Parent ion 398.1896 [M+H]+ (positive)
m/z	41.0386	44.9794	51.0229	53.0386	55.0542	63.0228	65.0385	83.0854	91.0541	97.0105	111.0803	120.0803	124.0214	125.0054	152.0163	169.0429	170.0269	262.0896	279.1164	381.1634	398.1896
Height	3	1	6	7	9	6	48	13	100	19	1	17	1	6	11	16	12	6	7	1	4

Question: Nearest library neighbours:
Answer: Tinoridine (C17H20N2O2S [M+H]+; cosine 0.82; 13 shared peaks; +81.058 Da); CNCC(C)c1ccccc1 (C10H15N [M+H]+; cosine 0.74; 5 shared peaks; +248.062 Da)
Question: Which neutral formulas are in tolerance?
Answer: C22H27N3O2S (-0.2 ppm), C14H23N9O5 (+0.3 ppm), C11H27ClF3N7O3 (+1.8 ppm), C17H28ClN7S (+2.0 ppm); 44 CHNOPSFCl formulas within 5 ppm
Question: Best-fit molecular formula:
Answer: C22H27N3O2S
Question: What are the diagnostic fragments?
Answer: 91.0541 = benzyl/tropylium
Question: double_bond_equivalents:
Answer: 11
Question: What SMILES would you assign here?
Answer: NC(=O)c1c(NC(=O)C2CCCCC2)sc2c1CCN(Cc1ccccc1)C2
Question: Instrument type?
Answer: Orbitrap ID-X, MSn scans merged into one pseudo-MS2
Question: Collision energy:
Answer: stepped or merged NCE 20/30/40/60
